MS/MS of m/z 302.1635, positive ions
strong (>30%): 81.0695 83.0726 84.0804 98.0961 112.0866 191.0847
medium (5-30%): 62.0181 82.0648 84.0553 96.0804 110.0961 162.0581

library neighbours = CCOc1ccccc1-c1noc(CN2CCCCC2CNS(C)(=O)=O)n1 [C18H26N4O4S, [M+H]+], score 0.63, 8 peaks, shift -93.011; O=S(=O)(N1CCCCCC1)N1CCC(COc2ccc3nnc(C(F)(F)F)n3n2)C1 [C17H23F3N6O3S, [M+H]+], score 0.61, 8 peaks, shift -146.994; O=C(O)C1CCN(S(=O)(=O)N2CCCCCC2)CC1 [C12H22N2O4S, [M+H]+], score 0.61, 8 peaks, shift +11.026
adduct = [M+H]+
formula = C12H23N5O2S
fragments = 191.0847 C7H15N2O2S+, 112.0866 C5H10N3+, 98.0961 C6H12N+, 84.0804 C5H10N+, 81.0695 C6H9+
groups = tertiary amine; sulfonamide; piperidine
smiles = C(c1nnc(C)n1CC)N1CCCCC1CS(N)(=O)=O
instrument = Orbitrap ID-X
collision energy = 60% (normalized)
